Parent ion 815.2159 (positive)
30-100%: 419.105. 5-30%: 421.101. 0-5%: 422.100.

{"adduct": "[2M+Na]+", "formula": "C21H20N2O4S", "precursor_ion": "C42H40N4NaO8S2+", "instrument": "Bruker timsTOF Pro 2", "collision_energy": "40 eV", "ccs": "273.5"}
